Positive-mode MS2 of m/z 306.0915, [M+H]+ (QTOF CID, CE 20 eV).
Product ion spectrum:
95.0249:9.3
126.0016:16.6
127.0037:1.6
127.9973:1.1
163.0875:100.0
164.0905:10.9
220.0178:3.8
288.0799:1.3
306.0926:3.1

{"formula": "C14H15N3O3S", "precursor_ion": "C14H16N3O3S+", "smiles": "O=C(O)c1csc(NC(=O)c2ccn(C3CCCC3)n2)c1"}
